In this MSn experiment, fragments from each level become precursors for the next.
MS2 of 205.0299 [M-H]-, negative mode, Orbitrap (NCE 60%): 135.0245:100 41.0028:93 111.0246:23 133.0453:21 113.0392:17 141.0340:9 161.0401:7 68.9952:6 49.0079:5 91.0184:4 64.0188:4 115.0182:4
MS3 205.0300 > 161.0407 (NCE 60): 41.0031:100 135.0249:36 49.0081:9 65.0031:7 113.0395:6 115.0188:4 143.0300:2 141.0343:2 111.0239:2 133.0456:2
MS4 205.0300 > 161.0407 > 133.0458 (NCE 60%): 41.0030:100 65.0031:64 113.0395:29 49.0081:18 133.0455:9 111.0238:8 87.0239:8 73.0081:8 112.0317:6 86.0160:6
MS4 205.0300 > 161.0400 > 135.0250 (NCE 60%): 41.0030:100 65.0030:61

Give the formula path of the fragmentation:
C11H6FO3- -(CO2)-> C10H6FO- -(CO)-> C9H6F-
C11H6FO3- -(CO2)-> C10H6FO- -(C2H2)-> C8H4FO-
formula: C11H7FO3
name: 5-fluoro-2-(furan-3-yl)benzoic acid
smiles: O=C(O)c1cc(F)ccc1-c1ccoc1
